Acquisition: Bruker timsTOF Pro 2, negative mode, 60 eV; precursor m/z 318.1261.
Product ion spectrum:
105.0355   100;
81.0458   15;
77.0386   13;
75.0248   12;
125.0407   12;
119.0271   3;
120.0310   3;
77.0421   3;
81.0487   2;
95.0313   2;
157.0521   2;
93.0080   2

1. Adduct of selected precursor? [M-H]-
2. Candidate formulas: C16H18FN3O3 (+0.5 ppm), C8H23ClFN7OS (-7.4 ppm), C16H18F5N (-8.0 ppm); 43 CHNOPSFCl formulas within 10 ppm
3. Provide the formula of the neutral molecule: C16H18FN3O3
4. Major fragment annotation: 125.0407 C7H6FO-, 81.0458 C4H5N2-, 77.0386 C6H5-
5. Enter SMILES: Cn1cc(C2OCCC2NC(=O)c2ccc(CO)c(F)c2)cn1
